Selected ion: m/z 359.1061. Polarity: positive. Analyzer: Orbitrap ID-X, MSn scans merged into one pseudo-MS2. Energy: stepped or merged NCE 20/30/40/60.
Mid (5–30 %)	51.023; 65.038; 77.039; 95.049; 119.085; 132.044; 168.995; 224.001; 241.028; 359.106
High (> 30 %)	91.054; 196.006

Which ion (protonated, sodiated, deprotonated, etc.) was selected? [M+H]+
Neutral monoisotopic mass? 358.0987
Anyone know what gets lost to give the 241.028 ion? C9H10
Key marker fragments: 91.054 = benzyl/tropylium, 77.039 = phenyl
What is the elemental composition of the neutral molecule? C18H18N2O4S
Ring/double-bond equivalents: 11
Present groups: amide, lactam, sulfonamide, benzene ring
SMILES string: CC(Cc1ccccc1)NC(=O)CN1C(=O)c2ccccc2S1(=O)=O
